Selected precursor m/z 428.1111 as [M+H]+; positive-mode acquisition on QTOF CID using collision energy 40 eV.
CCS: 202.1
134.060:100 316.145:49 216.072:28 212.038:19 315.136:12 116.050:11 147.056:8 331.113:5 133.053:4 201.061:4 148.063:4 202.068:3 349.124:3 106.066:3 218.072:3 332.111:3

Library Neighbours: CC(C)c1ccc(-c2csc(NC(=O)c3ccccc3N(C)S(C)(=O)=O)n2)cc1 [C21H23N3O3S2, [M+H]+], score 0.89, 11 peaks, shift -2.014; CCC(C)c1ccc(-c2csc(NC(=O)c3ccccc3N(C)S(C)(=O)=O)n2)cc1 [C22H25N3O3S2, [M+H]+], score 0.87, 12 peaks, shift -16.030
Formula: C21H21N3O3S2
Smiles: CN(c1ccccc1C(=O)Nc1nc(-c2ccc3c(c2)CCC3)cs1)S(C)(=O)=O
Name: N-[4-(2,3-dihydro-1H-inden-5-yl)-1,3-thiazol-2-yl]-2-(N-methylmethanesulfonamido)benzamide
